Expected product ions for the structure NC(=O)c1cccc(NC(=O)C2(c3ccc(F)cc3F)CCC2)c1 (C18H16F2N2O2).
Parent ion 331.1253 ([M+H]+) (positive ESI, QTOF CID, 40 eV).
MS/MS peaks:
strong (>30%): 258.1033 133.0450 [C9H6F+] 153.0508 [C9H7F2+] 167.0307 [C9H5F2O+] 286.0686 [C16H10F2NO2+] 167.0671 [C10H9F2+]
CCS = 179.2
